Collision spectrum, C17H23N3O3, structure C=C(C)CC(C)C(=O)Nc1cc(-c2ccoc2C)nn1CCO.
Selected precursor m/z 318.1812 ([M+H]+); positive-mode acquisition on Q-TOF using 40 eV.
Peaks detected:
| m/z | rel. int. | ion |
|---|---|---|
| 208.109 | 999 | C10H14N3O2+ |
| 164.083 | 334 | C8H10N3O+ |
| 155.107 | 392 |  |
| 125.016 | 885 | C8HN2+ |
| 111.081 | 352 | C7H11O+ |
| 99.044 | 598 |  |
| 87.044 | 348 |  |
| 69.070 | 344 | C5H9+ |
